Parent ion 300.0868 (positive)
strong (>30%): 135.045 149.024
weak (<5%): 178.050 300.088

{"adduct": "[M+H]+", "formula": "C16H13NO5", "precursor_ion": "C16H14NO5+", "groups": "carboxylic acid, amide, benzene ring", "smiles": "O=C(O)c1ccc(C(=O)NCc2cccc3c2OCO3)cc1", "instrument": "Bruker timsTOF Pro 2", "collision_energy": "20 eV", "ccs": "236.7"}
